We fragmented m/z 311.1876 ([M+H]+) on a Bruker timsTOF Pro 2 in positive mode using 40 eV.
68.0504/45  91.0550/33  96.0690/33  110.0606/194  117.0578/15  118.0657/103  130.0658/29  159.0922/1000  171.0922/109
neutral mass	310.1794
formula	C18H22N4O
smiles	Cc1noc(C)c1CN(C)Cc1cnc(C)n1-c1ccccc1
name	[(3,5-dimethyl-1,2-oxazol-4-yl)methyl](methyl)[(2-methyl-1-phenyl-1H-imidazol-5-yl)methyl]amine
